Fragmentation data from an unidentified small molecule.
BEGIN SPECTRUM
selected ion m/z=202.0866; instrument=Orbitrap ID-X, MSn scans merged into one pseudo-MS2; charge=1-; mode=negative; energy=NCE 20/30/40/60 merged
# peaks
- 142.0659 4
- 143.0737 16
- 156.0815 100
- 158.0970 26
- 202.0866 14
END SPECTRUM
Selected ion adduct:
[M-H]-
So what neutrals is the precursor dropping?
CO2 (carbon dioxide) to 158.0970; CH2O2 (formic acid (or H2O + CO)) to 156.0815
Give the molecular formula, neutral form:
C12H13NO2
Proposed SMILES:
CC1=Nc2cccc(C(=O)O)c2C1(C)C
